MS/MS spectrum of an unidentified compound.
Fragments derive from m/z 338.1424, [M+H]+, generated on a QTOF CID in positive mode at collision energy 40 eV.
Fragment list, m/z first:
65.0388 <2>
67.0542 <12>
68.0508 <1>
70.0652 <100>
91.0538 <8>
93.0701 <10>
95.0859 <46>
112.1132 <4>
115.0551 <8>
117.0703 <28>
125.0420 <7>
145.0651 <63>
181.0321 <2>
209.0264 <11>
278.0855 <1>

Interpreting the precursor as [M+H]+ gives M = 338.1424 - 1.0073, i.e. 337.1351 Da.
Formula: C17H23NO4S, +1.0 ppm, RDBE 7 (one of 49 candidates at 10 ppm).
Annotated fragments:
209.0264 C10H9O3S+, loss of C7H15NO
145.0651 C10H9O+, loss of C7H15NO3S
117.0703 C9H9+, loss of C8H15NO4S
95.0859 C7H11+, loss of C10H13NO4S
93.0701 C7H9+, loss of C10H15NO4S
70.0652 C4H8N+, loss of C13H16O4S; pyrrolinium (proline/pyrrolidine immonium)
67.0542 C5H7+, loss of C12H17NO4S
Likely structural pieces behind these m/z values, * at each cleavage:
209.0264 *C(=O)C1Cc2cc(C)ccc2S1(=O)=O
93.0701 *c1ccc(C)cc1*
70.0652 *C1CCCN1*
It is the C17H23NO4S compound drawn as C1CCC(CC(C)O)N1C(=O)C1Cc2cc(C)ccc2S1(=O)=O.
